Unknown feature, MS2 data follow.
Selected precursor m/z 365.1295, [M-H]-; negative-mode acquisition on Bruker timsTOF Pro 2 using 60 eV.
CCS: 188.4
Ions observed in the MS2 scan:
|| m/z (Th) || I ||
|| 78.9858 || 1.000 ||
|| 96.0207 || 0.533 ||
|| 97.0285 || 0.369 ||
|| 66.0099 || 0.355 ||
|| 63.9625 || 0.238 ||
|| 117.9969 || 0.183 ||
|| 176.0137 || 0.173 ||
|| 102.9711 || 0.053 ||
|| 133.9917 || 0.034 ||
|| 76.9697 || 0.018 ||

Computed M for [M-H]-: 365.1295 + 1.0073 = 366.1368
Candidates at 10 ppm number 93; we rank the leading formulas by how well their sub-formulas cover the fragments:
C11H23ClN8O2S +4.0 ppm, 100%
C13H23FN4O5S -1.5 ppm, 98%
C16H22N4O4S +1.6 ppm, 98%
C14H27N2O5PS -2.9 ppm, 94%
C15H27ClN2O4S -3.4 ppm, 94%
Candidate C16H22N4O4S preferred (+1.6 ppm, RDBE 8); candidates such as C11H23ClN8O2S achieve the same coverage only with more heteroatom kinds.
Working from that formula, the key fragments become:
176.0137 C4H6N3O3S-, loss of C12H15NO
96.0207 C3H2N3O-, loss of C13H19NO3S
78.9858 CH3O2S-, loss of C15H18N4O2
66.0099 C2N3-, loss of C14H21NO4S
63.9625 O2S-, loss of C16H21N4O2
Candidate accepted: c1(C)cc(C)c(CCNC(=O)Nc2nc(CS(C)(=O)=O)no2)c(C)c1, C16H22N4O4S.
